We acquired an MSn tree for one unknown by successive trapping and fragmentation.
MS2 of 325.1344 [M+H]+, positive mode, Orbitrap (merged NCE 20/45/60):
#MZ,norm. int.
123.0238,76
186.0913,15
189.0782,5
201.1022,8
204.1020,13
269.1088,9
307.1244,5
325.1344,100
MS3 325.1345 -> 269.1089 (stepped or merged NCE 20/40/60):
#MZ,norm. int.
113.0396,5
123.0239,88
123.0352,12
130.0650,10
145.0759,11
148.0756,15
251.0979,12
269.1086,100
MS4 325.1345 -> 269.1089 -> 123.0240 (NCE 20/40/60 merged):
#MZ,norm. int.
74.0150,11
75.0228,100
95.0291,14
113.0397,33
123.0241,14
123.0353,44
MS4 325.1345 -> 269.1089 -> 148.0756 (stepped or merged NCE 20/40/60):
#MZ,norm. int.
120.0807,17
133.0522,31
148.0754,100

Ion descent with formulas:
C19H18FN2O2+ -(C3H4O)-> C16H14FN2O+ -(C9H10N2)-> C7H4FO+
Empirical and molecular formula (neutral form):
C19H17FN2O2
Q: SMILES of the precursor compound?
CC1C(=O)N2CCCc3cc(NC(=O)c4ccccc4F)cc1c32
